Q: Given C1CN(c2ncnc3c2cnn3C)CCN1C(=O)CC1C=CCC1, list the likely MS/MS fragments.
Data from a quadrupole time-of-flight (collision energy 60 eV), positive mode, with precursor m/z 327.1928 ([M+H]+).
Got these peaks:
++ 5-30% | 135.0666 [C6H7N4+]; 150.0789 [C6H8N5+]; 202.1089 [C10H12N5+]
+++ above 30% of base peak | 67.0543 [C5H7+]; 133.0511 [C6H5N4+]; 149.0825; 162.0779 [C7H8N5+]; 176.0935 [C8H10N5+]
CCS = 179.0
